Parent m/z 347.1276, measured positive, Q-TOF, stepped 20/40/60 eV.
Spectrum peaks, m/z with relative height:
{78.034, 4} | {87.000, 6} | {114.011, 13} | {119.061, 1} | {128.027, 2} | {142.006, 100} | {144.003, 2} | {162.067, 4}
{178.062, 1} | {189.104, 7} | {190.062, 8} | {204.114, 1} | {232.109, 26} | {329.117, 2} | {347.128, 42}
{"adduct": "[M+H]+", "neutral_mass": "346.1197", "precursor_ion": "C17H20ClN4O2+", "formula": "C17H19ClN4O2", "smiles": "Cn1cc(Cl)cc1C(=O)Nc1cc(C(N)=O)ccc1N1CCCC1"}
